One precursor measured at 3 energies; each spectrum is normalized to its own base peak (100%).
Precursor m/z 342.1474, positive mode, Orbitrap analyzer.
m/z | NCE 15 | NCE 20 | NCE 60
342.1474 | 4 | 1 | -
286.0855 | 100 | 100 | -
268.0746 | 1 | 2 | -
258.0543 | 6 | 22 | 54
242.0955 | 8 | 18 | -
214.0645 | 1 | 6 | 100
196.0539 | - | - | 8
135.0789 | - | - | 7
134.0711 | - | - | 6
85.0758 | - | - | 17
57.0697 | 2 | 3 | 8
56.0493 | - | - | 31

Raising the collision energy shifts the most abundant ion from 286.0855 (C11H16N3O4S+) to 214.0645 (C8H12N3O2S+).
What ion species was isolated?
[M+H]+
Neutral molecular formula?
C15H23N3O4S
Structure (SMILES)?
CCOC(=O)c1csc(N2CCN(C(=O)OC(C)(C)C)CC2)n1
